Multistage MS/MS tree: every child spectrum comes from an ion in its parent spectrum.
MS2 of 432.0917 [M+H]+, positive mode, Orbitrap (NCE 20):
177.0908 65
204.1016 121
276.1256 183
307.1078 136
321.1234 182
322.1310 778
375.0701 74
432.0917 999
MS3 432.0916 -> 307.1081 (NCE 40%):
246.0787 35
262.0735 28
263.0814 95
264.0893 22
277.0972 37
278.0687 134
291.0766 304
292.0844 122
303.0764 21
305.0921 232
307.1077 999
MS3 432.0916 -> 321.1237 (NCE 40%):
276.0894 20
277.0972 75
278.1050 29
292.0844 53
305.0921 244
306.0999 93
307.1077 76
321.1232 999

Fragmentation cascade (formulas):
C20H23BrN3O3+ -(C2H8BrN)-> C18H15N2O3+
C20H23BrN3O3+ -(CH6BrN)-> C19H17N2O3+
- Which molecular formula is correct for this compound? C20H22BrN3O3
- Assigned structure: CNC(=O)N1N=C(c2ccc(Br)cc2)c2cc(OC)c(OC)cc2CC1C
